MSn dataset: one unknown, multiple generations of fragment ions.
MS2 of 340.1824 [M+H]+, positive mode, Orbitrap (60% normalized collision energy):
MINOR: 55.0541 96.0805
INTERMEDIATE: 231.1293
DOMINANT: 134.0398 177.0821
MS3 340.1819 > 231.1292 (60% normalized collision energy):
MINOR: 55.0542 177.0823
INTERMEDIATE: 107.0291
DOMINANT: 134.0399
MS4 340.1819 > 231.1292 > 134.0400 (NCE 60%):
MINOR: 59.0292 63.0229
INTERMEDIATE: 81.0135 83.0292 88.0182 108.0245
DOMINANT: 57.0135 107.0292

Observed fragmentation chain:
C20H23FN3O+ -(C6H7NO)-> C14H16FN2+ -(C6H11N)-> C8H5FN+
{"formula": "C20H22FN3O", "smiles": "Cc1cc(OCC2CCCN(Cc3ccc(C#N)cc3F)C2)ccn1"}
